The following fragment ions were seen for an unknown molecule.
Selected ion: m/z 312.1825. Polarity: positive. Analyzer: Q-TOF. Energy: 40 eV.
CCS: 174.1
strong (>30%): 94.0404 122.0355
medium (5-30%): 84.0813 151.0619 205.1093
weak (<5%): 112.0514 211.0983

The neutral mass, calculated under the [M+H]+ assumption, is 312.1825 - 1.0073 = 311.1752 Da.
Formula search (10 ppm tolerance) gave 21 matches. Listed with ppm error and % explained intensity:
C14H22FN5O2 -1.7 ppm, 98%
C17H21N5O +2.0 ppm, 100%
C15H26N3O2P -3.3 ppm, 94%
C16H26ClN3O -3.9 ppm, 89%
C14H25N5OS -8.9 ppm, 98%
Equal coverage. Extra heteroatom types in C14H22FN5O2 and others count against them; C17H21N5O stands (+2.0 ppm, RDBE 10).
Given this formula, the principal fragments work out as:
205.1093 C10H13N4O+, loss of C7H9N
151.0619 C6H7N4O+, loss of C11H15N
122.0355 C5H4N3O+, loss of C12H18N2
94.0404 C4H4N3+, loss of C13H18N2O
84.0813 C5H10N+, loss of C12H12N4O; tetrahydropyridinium (piperidine type)
The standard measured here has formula C17H21N5O and structure Cc1ccc(NC2CCN(C(=O)c3nccnc3N)CC2)cc1.
